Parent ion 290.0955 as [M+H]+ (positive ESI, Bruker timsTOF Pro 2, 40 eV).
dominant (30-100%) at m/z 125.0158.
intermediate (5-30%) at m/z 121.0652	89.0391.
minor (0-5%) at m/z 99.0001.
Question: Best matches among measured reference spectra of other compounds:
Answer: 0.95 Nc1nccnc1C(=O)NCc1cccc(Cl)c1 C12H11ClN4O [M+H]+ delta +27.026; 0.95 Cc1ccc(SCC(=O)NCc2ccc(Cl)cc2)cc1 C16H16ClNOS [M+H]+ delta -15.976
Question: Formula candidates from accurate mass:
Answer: C8H14F3N3O5 (-1.1 ppm), C16H16ClNO2 (+4.4 ppm), C8H20ClN3O4S (+6.6 ppm), C11H14ClF2N5 (-8.1 ppm); 41 CHNOPSFCl formulas within 10 ppm
Question: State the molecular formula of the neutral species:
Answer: C16H16ClNO2
Question: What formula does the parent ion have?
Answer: C16H17ClNO2+
Question: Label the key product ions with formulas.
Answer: 125.0158 C7H6Cl+, 121.0652 C8H9O+, 89.0391 C7H5+
Question: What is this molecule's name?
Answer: N-[(3-chlorophenyl)methyl]-2-(4-methoxyphenyl)acetamide
Question: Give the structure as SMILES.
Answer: c1ccc(CNC(=O)Cc2ccc(OC)cc2)cc1Cl
